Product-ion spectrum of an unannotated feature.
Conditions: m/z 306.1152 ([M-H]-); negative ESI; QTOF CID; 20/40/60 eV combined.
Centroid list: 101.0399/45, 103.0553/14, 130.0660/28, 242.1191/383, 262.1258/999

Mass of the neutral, [M-H]- basis: 306.1152 + 1.0073 = 307.1225 Da
Taking C16H18FNO4 from the 35 candidates at 10 ppm (+1.6 ppm error, RDBE 8).
The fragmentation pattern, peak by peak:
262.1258 C15H17FNO2-, loss of carbon dioxide (CO2)
242.1191 C15H16NO2-, loss of CHFO2
101.0399 C8H5-, loss of C8H12FNO4
Substructure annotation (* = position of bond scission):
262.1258 *c1cc2c(cc1F)CCN(C(=O)C1CCOCC1)C2
242.1191 *c1cc2c(cc1*)CN(C(=O)C1CCOCC1)CC2
Thus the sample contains 6-fluoro-2-(oxane-4-carbonyl)-1,2,3,4-tetrahydroisoquinoline-7-carboxylic acid (C16H18FNO4), drawn as O=C(O)c1cc2c(cc1F)CCN(C(=O)C1CCOCC1)C2.
